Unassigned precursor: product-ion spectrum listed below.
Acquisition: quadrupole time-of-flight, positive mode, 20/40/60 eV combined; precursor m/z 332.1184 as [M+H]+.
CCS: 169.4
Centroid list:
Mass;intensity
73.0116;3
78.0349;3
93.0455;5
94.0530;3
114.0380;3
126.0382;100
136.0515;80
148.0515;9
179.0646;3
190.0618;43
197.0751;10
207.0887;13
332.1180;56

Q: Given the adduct [M+H]+, what is the neutral mass? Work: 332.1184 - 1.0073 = 331.1111 Da.
My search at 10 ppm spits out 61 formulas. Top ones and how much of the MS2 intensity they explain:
C12H18FN5O3S -1.0 ppm, 100%
C13H22N3O3PS -2.5 ppm, 100%
C15H17N5O2S +2.5 ppm, 100%
C10H18ClN9S +5.1 ppm, 100%
C12H15F2N5O4 +5.8 ppm, 99%
Both C15H17N5O2S and C10H18ClN9S account for the product ions equally. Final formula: C15H17N5O2S (+2.5 ppm, RDBE 10).
Key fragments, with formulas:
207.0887 C9H11N4O2+, loss of C6H7NS
197.0751 C9H13N2OS+, loss of C6H5N3O
190.0618 C9H8N3O2+, loss of C6H10N2S
136.0515 C6H6N3O+, loss of C9H12N2OS
126.0382 C6H8NS+, loss of C9H10N4O2
Conclusion: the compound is Cc1csc(CCNC(=O)CCn2nc3ccccn3c2=O)n1, formula C15H17N5O2S.
